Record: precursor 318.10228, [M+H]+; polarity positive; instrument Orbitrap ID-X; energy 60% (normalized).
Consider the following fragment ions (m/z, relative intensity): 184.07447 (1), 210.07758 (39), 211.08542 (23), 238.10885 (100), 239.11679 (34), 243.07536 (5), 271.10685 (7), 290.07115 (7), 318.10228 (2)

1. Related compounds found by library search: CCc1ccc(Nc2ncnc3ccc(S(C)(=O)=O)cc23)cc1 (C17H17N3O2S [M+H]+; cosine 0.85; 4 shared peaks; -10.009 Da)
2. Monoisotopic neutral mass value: 317.0946
3. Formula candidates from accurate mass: C14H21ClNO3P (+0.8 ppm), C22H11N3 (-0.9 ppm), C8H14F3N5O5 (+0.9 ppm), C14H15N5O2S (+1.1 ppm), C13H20ClN3O2S (-4.6 ppm); 26 CHNOPSFCl formulas within 5 ppm
4. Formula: C14H15N5O2S
5. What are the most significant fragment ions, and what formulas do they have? 290.07115 C12H12N5O2S+, 239.11679 C13H13N5+, 238.10885 C13H12N5+, 210.07758 C11H8N5+
6. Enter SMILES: c1(Nc2ncnc3c2ncn3CC)ccc(S(C)(=O)=O)cc1
